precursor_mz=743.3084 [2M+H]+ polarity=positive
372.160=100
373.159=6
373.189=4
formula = C19H22ClN5O
instrument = Bruker timsTOF Pro 2
collision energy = 40 eV
ccs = 293.4
